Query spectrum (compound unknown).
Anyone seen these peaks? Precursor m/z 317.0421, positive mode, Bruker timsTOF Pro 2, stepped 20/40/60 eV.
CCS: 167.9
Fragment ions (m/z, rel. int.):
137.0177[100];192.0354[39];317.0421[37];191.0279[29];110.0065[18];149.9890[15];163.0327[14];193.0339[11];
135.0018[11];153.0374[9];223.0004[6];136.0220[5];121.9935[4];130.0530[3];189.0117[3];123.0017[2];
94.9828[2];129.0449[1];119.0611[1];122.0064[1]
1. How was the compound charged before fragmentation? [M+H]+
2. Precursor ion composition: C15H13N2O2S2+
3. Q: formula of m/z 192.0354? C9H8N2OS+
4. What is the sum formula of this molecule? C15H12N2O2S2
5. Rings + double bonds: 11
6. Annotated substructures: lactam; phenol; nitrile; thioether; benzene ring; thiophene
7. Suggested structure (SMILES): N#Cc1ccsc1N1CCC(Sc2ccccc2O)C1=O
